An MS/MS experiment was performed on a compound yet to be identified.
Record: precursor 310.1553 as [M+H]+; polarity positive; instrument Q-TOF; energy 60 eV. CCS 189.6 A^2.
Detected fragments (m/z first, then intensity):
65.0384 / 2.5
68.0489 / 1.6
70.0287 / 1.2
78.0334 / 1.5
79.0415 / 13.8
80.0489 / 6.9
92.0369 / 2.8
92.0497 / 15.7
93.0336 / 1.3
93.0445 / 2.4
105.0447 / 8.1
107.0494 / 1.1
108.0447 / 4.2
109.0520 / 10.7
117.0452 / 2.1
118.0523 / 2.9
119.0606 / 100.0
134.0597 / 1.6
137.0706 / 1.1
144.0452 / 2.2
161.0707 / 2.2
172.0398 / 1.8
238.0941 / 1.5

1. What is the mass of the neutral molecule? 309.1477
2. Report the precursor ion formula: C18H20N3O2+
3. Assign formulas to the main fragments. 119.0606 C7H7N2+; 92.0497 C6H6N+; 79.0415 C5H5N+
4. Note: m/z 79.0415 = C5H5N+
5. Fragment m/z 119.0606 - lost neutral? C11H13NO2
6. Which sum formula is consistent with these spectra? C18H19N3O2
7. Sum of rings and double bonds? 11
8. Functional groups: amide; benzene ring; pyrimidine
9. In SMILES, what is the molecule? O=C(Nc1ccc(OCC2CC2)cc1)c1ccnc(C2CC2)n1
